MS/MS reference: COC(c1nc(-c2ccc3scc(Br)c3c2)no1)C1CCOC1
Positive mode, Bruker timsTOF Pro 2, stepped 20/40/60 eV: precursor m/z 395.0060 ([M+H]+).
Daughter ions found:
395.006 5 C16H16BrN2O3S+
264.943 100 C10H6BrN2S+
238.927 4
236.925 5
210.922 23 C8H4BrS+
166.949 3
132.003 12 C8H4S+
115.076 21 C6H11O2+
85.066 49 C5H9O+
83.050 46 C5H7O+
